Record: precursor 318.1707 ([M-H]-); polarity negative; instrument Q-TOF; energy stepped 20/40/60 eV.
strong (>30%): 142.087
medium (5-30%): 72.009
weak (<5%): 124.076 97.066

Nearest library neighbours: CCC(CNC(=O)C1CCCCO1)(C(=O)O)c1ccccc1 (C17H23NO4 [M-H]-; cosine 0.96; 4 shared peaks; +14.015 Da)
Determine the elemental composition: C18H25NO4
Top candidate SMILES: CCC(CNC(=O)C1OC(C)CC1C)(C(=O)O)c1ccccc1
